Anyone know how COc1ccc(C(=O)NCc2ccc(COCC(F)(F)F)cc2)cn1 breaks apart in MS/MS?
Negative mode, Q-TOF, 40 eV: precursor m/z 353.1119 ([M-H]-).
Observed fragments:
68.9955 / 100 (CF3-)
99.0051 / 82
99.0074 / 32 (C2H2F3O-)
99.0093 / 16
108.0456 / 44 (C6H6NO-)
116.0513 / 31
238.0738 / 94 (C14H10N2O2-)
253.0997 / 61
